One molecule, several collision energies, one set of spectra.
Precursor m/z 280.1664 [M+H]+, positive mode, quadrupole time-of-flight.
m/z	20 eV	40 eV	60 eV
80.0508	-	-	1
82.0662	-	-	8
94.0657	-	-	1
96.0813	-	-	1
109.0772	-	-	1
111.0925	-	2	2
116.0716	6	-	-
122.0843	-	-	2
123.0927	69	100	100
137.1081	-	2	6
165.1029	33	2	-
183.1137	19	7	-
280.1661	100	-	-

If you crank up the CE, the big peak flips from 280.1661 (C14H22N3O3+) to 123.0927 (C7H11N2+).
Q: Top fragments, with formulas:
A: 165.1029 C9H13N2O+, 123.0927 C7H11N2+
Q: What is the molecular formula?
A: C14H21N3O3
Q: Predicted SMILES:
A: Cc1nn(C)c(C)c1CCC(=O)N(CC(=O)O)C1CC1
